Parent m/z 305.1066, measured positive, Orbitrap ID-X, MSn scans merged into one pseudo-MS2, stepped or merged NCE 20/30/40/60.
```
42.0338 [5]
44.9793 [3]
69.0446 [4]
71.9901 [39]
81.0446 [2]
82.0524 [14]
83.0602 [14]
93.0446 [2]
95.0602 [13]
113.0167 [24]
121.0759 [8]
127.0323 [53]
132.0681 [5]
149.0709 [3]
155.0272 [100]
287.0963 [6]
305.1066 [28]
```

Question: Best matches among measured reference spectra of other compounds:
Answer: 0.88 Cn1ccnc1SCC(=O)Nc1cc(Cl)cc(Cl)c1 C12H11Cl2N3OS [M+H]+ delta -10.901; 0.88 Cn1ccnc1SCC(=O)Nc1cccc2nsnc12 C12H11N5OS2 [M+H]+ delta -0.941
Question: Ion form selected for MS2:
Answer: [M+H]+
Question: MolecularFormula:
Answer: C14H16N4O2S
Question: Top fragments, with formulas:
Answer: 155.0272 C6H7N2OS+, 127.0323 C5H7N2S+, 113.0167 C4H5N2S+, 82.0524 C4H6N2+, 71.9901 C2H2NS+
Question: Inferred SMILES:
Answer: CC(=O)Nc1ccc(NC(=O)CSc2nccn2C)cc1
Question: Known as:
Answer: N-[4-(acetylamino)phenyl]-2-[(1-methyl-1H-imidazol-2-yl)sulfanyl]acetamide
